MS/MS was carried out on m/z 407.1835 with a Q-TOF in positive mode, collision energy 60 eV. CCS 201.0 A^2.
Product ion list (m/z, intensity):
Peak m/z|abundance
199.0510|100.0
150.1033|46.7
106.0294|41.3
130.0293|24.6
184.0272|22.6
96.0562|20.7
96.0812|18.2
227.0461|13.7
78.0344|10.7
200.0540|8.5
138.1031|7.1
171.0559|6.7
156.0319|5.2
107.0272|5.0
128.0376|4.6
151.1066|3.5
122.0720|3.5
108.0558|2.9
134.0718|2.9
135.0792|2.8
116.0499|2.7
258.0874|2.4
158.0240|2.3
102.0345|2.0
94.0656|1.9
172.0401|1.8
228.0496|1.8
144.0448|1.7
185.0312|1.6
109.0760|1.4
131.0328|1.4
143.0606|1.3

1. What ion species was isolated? [M+H]+
2. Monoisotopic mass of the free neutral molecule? 406.1753
3. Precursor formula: C21H23N6O3+
4. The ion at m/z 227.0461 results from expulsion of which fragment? C9H16N4
5. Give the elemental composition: C21H22N6O3
6. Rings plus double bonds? 14
7. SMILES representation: Cc1noc2nc(-c3ccco3)cc(C(=O)N(C)Cc3nnc4n3CCCCC4)c12
